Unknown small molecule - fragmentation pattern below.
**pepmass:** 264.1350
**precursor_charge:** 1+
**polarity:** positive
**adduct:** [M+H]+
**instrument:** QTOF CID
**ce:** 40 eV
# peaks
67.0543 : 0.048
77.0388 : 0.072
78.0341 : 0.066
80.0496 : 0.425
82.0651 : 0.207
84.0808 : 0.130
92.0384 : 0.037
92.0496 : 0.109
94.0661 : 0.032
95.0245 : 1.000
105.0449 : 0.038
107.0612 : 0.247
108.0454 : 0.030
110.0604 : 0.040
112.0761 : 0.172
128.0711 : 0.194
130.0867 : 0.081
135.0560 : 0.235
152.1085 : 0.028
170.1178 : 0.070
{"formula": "C13H17N3O3", "smiles": "O=C(O)C1CCN(C(=O)c2ccnn2C2CC2)CC1"}
